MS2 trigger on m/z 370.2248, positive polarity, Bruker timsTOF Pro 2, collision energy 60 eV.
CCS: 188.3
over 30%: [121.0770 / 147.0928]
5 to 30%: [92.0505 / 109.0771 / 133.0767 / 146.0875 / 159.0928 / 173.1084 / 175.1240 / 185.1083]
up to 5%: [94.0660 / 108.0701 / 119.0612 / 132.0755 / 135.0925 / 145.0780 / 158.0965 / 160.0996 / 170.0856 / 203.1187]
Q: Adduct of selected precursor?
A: [M+H]+
Q: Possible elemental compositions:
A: C12H29ClFN9O (+2.1 ppm), C20H27N5O2 (+2.8 ppm), C15H33FN3O4P (-4.7 ppm), C15H28ClN9 (+5.2 ppm); 33 CHNOPSFCl formulas within 10 ppm
Q: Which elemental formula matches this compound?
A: C20H27N5O2
Q: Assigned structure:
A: Cc1ccc(N2CCC(C(=O)N3CCC(c4nc(C)no4)CC3)CC2)nc1
